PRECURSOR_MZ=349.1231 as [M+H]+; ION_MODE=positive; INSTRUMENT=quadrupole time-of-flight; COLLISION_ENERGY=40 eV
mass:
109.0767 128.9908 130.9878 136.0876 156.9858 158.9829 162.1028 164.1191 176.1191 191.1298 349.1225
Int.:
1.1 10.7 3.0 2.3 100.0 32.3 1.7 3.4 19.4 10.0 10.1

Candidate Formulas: C13H19F2N4O3P (-1.3 ppm), C17H18ClFN4O (+1.5 ppm), C12H23F2O7P (+2.5 ppm), C8H22Cl2N8O3 (-9.7 ppm); 93 CHNOPSFCl formulas within 10 ppm
Formula: C17H18ClFN4O
Precursor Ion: C17H19ClFN4O+
Smiles: O=C(c1cc(F)cc(Cl)c1)N1CCCC(c2n[nH]c(C3CC3)n2)C1
